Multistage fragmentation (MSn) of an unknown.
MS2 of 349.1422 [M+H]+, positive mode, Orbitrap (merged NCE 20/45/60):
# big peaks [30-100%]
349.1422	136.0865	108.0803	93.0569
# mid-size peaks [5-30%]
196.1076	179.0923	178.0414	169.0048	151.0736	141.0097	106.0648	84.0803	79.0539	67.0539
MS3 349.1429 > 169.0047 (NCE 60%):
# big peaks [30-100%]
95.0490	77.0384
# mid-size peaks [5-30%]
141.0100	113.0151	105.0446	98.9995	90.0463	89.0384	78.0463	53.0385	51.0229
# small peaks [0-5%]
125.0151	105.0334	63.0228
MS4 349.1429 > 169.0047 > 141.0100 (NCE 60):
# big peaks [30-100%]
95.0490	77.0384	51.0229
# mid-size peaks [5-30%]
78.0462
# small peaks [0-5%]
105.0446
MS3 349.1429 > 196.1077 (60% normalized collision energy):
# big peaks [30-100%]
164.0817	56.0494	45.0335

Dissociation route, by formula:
C17H22ClN4O2+ -(C9H16N4)-> C8H6ClO2+ -(CO)-> C7H6ClO+
- Empirical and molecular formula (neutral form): C17H21ClN4O2
- Give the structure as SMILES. CCOc1c(Cl)cccc1CC(=O)NC1CCc2nnn(C)c2C1
